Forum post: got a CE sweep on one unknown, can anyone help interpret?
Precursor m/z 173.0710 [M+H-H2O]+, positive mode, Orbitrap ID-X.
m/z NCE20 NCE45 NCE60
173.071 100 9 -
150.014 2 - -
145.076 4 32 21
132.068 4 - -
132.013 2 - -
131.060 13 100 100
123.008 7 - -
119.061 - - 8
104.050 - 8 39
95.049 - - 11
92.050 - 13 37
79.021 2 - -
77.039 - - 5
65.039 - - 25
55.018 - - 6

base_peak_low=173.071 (C10H9N2O+); base_peak_high=131.060 (C8H7N2+)
FRAGMENTS: 145.076 C9H9N2+, 131.060 C8H7N2+
FORMULA: C10H10N2O2
NAME: Procodazole
SMILES: O=C(O)CCc1nc2ccccc2[nH]1
